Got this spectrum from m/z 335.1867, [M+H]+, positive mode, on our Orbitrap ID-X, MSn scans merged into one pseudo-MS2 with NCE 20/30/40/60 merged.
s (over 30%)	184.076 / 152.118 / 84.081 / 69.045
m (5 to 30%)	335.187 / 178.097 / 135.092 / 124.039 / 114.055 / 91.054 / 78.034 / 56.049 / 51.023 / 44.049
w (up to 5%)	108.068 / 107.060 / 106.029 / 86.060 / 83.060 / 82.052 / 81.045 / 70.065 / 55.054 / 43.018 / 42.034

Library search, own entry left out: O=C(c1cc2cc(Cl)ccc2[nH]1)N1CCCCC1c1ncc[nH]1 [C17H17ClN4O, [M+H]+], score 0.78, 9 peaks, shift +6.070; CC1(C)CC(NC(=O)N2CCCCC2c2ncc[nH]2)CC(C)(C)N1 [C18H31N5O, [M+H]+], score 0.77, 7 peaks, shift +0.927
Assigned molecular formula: C20H22N4O
Functional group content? amide; benzene ring; piperidine; imidazole
Resolved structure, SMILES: O=C(c1ccc(Cc2ccccc2)[nH]1)N1CCCCC1c1ncc[nH]1
